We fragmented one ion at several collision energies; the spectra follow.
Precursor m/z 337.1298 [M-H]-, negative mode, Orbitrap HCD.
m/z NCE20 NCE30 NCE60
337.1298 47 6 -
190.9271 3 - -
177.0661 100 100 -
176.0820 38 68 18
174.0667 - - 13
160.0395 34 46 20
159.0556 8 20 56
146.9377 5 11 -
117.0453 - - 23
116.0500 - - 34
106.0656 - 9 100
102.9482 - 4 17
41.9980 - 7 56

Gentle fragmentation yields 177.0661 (C9H9N2O2-) as the main ion, while stronger fragmentation makes 106.0656 (C7H8N-) the main ion.
1. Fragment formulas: 177.0661 C9H9N2O2-, 176.0820 C9H10N3O-, 174.0667 C9H8N3O-, 160.0395 C9H6NO2-, 159.0556 C9H7N2O-, 117.0453 C7H5N2-, 116.0500 C8H6N-, 106.0656 C7H8N-
2. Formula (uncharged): C18H18N4O3
3. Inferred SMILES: CC(=O)Nc1ccc(C=NNC(=O)CNC(=O)c2ccccc2)cc1
4. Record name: N-(2-{2-[4-(acetylamino)benzylidene]hydrazino}-2-oxoethyl)benzamide
